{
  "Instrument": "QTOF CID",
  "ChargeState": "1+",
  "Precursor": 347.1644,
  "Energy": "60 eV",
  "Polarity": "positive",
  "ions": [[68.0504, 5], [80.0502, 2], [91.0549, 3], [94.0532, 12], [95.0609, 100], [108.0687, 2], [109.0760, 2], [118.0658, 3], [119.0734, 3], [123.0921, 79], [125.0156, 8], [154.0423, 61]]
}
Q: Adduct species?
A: [M+H]+
Q: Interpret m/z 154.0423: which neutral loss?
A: C10H15N3O
Q: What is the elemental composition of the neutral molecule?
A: C18H23ClN4O
Q: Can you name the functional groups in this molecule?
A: amide; tertiary amine; benzene ring; imidazole; aryl chloride
Q: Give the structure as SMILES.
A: CCn1cnc2c1CCN(C(C)C(=O)Nc1cccc(Cl)c1C)C2
